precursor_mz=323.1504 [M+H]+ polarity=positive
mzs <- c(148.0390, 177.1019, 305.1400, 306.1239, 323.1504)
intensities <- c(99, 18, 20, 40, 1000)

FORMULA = C18H18N4O2
FRAGMENTS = 306.1239 C18H16N3O2+; 148.0390 C8H6NO2+
GROUPS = amide, benzene ring, imidazole
SMILES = CCCn1c(NC(=O)c2cccc(C(N)=O)c2)nc2ccccc21
NAME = Takinib
INSTRUMENT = Orbitrap ID-X
COLLISION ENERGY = 20% (normalized)
